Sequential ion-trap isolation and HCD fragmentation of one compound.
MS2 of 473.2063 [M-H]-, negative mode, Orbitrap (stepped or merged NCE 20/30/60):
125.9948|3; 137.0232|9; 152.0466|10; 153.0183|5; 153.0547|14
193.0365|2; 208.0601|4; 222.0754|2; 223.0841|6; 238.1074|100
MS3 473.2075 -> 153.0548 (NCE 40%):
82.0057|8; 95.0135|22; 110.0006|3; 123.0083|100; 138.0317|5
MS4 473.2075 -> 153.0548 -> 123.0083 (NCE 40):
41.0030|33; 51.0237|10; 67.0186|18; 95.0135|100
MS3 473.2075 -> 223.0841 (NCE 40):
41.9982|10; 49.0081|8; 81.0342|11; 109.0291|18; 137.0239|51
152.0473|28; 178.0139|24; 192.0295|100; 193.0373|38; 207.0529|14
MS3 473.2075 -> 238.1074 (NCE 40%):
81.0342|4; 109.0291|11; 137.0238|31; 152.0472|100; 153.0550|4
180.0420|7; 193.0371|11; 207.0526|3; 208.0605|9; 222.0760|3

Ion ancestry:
C28H29N2O5- -(C20H20N2O2)-> C8H9O3- -(C2H6)-> C6H3O3-
C28H29N2O5- -(C17H16NO)-> C11H13NO4-
C28H29N2O5- -(C16H13NO)-> C12H16NO4-
FORMULA: C28H30N2O5
SMILES: CCN(C(=O)c1cc(OC)c(OC)c(OC)c1)C(c1ccc(OC)cc1)c1c[nH]c2ccccc12
